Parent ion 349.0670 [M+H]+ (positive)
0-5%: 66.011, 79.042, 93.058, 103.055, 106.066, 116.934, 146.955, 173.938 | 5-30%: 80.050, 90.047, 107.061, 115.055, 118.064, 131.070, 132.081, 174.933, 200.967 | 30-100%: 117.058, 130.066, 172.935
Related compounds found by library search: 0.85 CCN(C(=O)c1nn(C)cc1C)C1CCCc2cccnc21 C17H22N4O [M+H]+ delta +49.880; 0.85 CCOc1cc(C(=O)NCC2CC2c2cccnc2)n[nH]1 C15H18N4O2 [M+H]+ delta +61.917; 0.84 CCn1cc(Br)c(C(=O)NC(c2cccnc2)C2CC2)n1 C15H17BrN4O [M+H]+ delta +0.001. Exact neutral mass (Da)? 348.0586. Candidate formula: C15H17BrN4O. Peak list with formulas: 172.935 C4H2BrN2O+; 130.066 C9H8N+; 117.058 C8H7N+. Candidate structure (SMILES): N(C(=O)c1c(Br)cnn1CC)C(c1cccnc1)C1CC1. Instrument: Bruker timsTOF Pro 2. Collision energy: 60 eV. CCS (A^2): 178.3.
